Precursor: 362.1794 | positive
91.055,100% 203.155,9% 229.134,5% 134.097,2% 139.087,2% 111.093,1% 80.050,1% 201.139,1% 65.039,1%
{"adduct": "[M+H]+", "formula": "C18H21F2N5O", "smiles": "O=C(Nc1cnn(C(F)F)c1)N1CC2CN(Cc3ccccc3)CC2C1", "name": "(3aR,6aS)-5-benzyl-N-[1-(difluoromethyl)-1H-pyrazol-4-yl]-octahydropyrrolo[3,4-c]pyrrole-2-carboxamide", "instrument": "Bruker timsTOF Pro 2", "collision_energy": "40 eV", "ccs": "185.7"}
